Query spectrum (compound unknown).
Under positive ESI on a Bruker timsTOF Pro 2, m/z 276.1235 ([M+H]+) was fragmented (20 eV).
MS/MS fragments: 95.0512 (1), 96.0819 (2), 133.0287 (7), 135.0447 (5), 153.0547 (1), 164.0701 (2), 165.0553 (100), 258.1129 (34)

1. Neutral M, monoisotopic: 275.1158
2. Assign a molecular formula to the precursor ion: C15H18NO4+
3. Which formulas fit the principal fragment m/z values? 258.1129 C15H16NO3+; 165.0553 C9H9O3+; 135.0447 C8H7O2+; 133.0287 C8H5O2+
4. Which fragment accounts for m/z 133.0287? C8H5O2+
5. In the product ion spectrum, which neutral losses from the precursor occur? H2O (water) to 258.1129
6. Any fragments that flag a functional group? 135.0447 = methylenedioxybenzyl or methoxybenzoyl
7. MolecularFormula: C15H17NO4
8. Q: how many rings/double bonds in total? 8
9. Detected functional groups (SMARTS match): carboxylic acid; amide; methoxy; benzene ring
10. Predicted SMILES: C(=O)(O)c1cc(CNC(=O)C2CC=CC2)ccc1OC
11. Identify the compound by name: 5-{[(cyclopent-3-en-1-yl)formamido]methyl}-2-methoxybenzoic acid
